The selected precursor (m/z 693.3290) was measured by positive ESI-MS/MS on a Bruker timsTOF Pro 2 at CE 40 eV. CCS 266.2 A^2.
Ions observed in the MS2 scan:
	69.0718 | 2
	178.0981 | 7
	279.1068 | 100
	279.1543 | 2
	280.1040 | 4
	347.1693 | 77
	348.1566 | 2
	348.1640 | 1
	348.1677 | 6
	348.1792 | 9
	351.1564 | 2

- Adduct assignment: [2M+H]+
- Formula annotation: C15H21F3N4O2
- Index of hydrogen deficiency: 6
- Please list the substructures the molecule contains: alcohol; urea; piperidine; pyrazole; trifluoromethyl
- Structure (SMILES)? CC(C1CC1)n1cc(NC(=O)N2CCC(O)(C(F)(F)F)CC2)cn1
